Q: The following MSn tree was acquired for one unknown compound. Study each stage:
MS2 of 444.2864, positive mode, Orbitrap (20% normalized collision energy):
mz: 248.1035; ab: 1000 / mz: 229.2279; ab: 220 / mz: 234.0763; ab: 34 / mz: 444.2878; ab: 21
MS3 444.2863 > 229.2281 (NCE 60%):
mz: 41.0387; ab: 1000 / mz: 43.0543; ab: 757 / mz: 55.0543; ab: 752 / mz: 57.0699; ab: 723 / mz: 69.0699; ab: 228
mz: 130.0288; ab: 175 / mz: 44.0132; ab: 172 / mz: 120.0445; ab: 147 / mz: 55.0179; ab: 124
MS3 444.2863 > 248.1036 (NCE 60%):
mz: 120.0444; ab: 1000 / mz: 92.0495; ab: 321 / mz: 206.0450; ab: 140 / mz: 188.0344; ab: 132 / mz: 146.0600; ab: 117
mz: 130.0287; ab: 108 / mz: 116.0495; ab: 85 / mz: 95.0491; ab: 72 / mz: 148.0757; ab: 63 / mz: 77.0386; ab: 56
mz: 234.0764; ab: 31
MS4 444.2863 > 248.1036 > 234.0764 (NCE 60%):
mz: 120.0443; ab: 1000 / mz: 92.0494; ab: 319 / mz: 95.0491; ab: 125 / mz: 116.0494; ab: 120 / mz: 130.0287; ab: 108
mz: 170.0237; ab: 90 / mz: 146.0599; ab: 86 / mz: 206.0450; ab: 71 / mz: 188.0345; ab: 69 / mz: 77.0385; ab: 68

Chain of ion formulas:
C25H38N3O4+ -(C12H9NO3)-> C13H29N2O+
C25H38N3O4+ -(C13H24O)-> C12H14N3O3+
{"adduct": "[M+H]+", "formula": "C25H37N3O4", "smiles": "CCCCCCCCCCCCC(=O)NNC(=O)c1c(O)c2ccccc2n(CC)c1=O"}
